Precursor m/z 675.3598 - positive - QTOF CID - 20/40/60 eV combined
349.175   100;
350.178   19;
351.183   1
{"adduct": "[2M+Na]+", "formula": "C17H22N6O"}
